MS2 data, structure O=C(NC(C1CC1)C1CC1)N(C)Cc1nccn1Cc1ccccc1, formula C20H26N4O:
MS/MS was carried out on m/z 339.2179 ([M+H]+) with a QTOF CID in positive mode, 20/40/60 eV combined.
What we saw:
high, >30%:
91.055	171.092	202.135
mid, 5-30%:
339.218
low, <5%:
95.086
CCS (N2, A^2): 187.2
